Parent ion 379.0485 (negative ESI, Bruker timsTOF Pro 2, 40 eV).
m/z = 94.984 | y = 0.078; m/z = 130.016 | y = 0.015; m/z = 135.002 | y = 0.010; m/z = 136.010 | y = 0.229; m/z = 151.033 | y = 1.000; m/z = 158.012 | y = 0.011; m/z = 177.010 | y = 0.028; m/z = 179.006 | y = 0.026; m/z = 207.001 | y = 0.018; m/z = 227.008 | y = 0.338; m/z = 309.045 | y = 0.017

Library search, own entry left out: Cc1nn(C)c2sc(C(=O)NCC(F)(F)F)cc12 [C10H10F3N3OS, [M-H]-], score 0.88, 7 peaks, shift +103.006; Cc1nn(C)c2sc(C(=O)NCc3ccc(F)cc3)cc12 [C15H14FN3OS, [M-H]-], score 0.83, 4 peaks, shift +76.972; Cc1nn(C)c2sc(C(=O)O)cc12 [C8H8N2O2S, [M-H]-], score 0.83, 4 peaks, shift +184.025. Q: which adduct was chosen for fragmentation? [M-H]-. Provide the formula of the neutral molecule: C16H11F3N4O2S. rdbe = 12. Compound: 1,3-dimethyl-N-[2-(trifluoromethyl)-1,3-benzoxazol-5-yl]-1H-thieno[2,3-c]pyrazole-5-carboxamide. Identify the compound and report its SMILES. Cc1nn(C)c2sc(C(=O)Nc3ccc4oc(C(F)(F)F)nc4c3)cc12.
